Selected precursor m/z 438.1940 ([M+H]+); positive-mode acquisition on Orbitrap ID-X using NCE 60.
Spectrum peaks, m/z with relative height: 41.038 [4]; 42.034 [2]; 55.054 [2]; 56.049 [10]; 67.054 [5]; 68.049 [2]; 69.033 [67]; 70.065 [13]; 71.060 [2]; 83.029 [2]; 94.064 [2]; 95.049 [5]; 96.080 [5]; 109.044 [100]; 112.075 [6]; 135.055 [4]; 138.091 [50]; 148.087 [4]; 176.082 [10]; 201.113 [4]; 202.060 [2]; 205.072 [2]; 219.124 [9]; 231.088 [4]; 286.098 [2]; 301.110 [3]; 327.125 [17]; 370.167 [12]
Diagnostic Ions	109.044 = fluorobenzyl
Formula	C23H24FN5O3
Rdbe	14
Smiles	Cn1c(=O)n(Cc2ccccc2F)c(=O)c2c(N3CCN(C(=O)C4CC4)CC3)ccnc21
